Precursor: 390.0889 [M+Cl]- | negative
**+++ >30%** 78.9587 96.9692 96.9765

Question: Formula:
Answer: C18H18ClN5O
Question: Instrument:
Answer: Orbitrap ID-X
Question: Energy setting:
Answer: 60% (normalized)
